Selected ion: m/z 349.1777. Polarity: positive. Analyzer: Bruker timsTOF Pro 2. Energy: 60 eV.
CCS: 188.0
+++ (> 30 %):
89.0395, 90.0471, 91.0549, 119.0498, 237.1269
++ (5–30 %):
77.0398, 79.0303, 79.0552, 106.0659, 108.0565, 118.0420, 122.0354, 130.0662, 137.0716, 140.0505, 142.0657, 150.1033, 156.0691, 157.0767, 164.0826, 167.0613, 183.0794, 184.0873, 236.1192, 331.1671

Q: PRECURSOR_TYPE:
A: [M+H]+
Q: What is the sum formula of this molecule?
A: C19H20N6O
Q: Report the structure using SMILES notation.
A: c12cc(NC(=O)c3cccc(CNc4ccncn4)c3)nn1CCCC2
